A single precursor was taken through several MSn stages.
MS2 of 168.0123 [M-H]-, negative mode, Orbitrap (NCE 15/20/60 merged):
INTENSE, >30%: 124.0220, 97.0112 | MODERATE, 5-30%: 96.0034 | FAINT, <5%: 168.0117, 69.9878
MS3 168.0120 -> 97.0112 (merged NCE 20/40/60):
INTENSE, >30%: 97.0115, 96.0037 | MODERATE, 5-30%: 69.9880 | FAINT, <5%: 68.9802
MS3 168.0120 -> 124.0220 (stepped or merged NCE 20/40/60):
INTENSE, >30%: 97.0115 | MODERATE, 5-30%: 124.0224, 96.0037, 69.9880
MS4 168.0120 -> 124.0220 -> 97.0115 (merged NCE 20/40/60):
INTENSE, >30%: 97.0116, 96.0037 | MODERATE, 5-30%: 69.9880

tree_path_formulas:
C7H6NO2S- -(CO2)-> C6H6NS- -(CHN)-> C5H5S-
Q: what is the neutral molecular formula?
C7H7NO2S
Structure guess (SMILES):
O=C(O)c1scnc1C1CC1
Title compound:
4-cyclopropyl-1,3-thiazole-5-carboxylic acid
